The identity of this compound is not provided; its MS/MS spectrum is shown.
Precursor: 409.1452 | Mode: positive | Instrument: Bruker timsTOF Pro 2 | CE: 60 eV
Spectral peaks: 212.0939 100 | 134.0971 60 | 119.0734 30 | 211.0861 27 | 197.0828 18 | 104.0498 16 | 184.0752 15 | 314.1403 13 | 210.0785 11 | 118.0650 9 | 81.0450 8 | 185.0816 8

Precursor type [M+H]+; M(neutral) = 409.1452 - 1.0073 = 408.1379 Da.
Accurate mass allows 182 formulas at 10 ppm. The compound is C20H20N6O2S (+2.6 ppm, 14 rings plus double bonds).
Taking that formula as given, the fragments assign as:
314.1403 C19H16N5+, loss of CH5NO2S
212.0939 C11H10N5+, loss of C9H11NO2S
210.0785 C11H8N5+, loss of C9H13NO2S
197.0828 C11H9N4+, loss of C9H12N2O2S
119.0734 C8H9N+, loss of C12H12N5O2S
118.0650 C8H8N+, loss of C12H13N5O2S
Fragment-to-structure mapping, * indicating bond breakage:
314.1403 *c1ccc(C(C)Nc2ccc3nnc(-c4ccccc4)n3n2)cc1
212.0939 *Nc1ccc2nnc(-c3ccccc3)n2n1
210.0785 *Nc1ccc2nnc(-c3ccccc3)n2n1
197.0828 *c1ccc2nnc(-c3ccccc3)n2n1
The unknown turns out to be N-methyl-4-[1-({3-phenyl-[1,2,4]triazolo[4,3-b]pyridazin-6-yl}amino)ethyl]benzene-1-sulfonamide; its formula is C20H20N6O2S and its SMILES is CNS(=O)(=O)c1ccc(C(C)Nc2ccc3nnc(-c4ccccc4)n3n2)cc1.
